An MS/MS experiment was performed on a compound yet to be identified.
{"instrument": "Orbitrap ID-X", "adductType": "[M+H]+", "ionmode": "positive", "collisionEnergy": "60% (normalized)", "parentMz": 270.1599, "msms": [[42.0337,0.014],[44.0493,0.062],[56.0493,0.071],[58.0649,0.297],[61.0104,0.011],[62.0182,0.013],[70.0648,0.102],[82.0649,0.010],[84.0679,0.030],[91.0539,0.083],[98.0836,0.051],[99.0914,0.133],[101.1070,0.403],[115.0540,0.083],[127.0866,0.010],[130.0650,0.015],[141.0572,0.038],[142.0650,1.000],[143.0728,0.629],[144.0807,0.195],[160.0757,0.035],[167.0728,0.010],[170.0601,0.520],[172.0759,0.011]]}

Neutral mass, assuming [M+H]+: 270.1599 - 1.0073 = 269.1526 Da.
5 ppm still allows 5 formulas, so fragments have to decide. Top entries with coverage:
C16H19N3O -0.7 ppm, 99%
C8H21ClFN7 -1.8 ppm, 45%
C11H19F4N3 +4.1 ppm, 31%
C13H20FN3O2 -4.9 ppm, 33%
m/z 127.0866 -> C6H11N2O+ (from C16H19N3O); no match within C8H21ClFN7.
Since C16H19N3O explains more fragment intensity than any rival, it was chosen (-0.7 ppm, RDBE 9).
The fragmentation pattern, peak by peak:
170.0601 C11H8NO+, loss of C5H12N2
144.0807 C10H10N+, loss of C6H10N2O
143.0728 C10H9N+, loss of C6H11N2O
142.0650 C10H8N+, loss of C6H12N2O
101.1070 C5H13N2+, loss of C11H7NO
99.0914 C5H11N2+, loss of C11H9NO
91.0539 C7H7+, loss of C9H13N3O; benzyl/tropylium
70.0648 C4H8N+, loss of C12H12N2O
58.0649 C3H8N+, loss of C13H12N2O
Rough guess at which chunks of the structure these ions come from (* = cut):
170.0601 *C(=O)Cc1cccc2ncccc12
144.0807 *Cc1cccc2ncccc12
143.0728 *Cc1cccc2ncccc12
142.0650 *Cc1cccc2ncccc12
Formula C16H19N3O - structure CN1CCN(C(=O)Cc2cccc3ncccc23)CC1.
